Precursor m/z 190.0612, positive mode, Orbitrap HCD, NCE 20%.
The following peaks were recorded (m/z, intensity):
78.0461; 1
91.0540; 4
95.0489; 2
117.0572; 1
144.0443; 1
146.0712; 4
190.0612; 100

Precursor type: [M+H]+
Monoisotopic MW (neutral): 189.0538
Candidate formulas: C9H7N3O2 (+0.5 ppm), C6H11ClF3N (+3.8 ppm), C4H10F3N3S (-4.4 ppm)
Formula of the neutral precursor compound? C9H7N3O2
Major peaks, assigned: 146.0712 C8H8N3+
What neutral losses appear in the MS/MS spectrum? CO2 (carbon dioxide) to 146.0712
Which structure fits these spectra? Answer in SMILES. n1ncc(C(=O)O)n1-c1ccccc1
